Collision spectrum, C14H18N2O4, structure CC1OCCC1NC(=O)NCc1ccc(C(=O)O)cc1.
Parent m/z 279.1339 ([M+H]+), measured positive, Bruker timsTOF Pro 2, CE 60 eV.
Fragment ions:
peakList <- data.frame(mz = c(77.040, 79.055, 84.082, 102.092, 107.050, 135.045),
  intensity = c(30, 5, 18, 2, 100, 16),
  ann = c("C6H5+", "C6H7+", "C5H10N+", "C5H12NO+", "C7H7O+", "C8H7O2+"))
CCS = 165.6
